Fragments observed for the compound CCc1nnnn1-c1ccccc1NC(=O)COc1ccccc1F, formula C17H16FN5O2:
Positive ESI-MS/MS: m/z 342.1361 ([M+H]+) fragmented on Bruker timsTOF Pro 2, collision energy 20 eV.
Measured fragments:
s [over 30%] | 147.056, 161.095, 174.103, 185.095, 296.120, 342.137 [C17H17FN5O2+]
m [5 to 30%] | 125.040 [C7H6FO+], 203.106
Ion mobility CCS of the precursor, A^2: 179.1
